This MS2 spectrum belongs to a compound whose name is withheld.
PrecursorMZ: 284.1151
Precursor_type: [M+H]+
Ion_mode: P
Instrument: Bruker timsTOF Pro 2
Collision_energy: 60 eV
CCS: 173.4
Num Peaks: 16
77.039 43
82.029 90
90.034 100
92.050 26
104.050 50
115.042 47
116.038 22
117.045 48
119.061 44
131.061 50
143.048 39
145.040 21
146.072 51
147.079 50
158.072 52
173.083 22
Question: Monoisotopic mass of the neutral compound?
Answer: 283.1069
Question: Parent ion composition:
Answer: C14H14N5O2+
Question: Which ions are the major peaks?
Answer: 158.072 C9H8N3+; 90.034 C6H4N+; 82.029 C4H4NO+
Question: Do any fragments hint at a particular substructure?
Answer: 77.039 = phenyl
Question: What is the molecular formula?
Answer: C14H13N5O2
Question: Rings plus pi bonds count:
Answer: 11
Question: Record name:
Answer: 3-methyl-N-[3-(1-methyl-1H-1,2,4-triazol-3-yl)phenyl]-1,2-oxazole-5-carboxamide
Question: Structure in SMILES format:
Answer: Cc1cc(C(=O)Nc2cccc(-c3ncn(C)n3)c2)on1
